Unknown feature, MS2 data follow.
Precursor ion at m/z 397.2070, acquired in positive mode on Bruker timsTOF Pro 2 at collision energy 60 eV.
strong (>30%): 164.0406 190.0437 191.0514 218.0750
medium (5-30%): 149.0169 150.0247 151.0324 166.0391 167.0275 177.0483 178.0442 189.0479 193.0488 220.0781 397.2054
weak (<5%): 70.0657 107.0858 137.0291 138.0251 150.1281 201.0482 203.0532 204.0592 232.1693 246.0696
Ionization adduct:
[M+H]+
Formula:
C22H28N4OS
Output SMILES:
Cc1cc2c(N3CCCC3C(=O)N3CC4C5CCC(C5)C4(C)C3)ncnc2s1
